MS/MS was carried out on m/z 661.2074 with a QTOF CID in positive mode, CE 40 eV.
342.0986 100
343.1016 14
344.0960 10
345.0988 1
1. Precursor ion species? [2M+Na]+
2. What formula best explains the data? C16H18ClN3O2
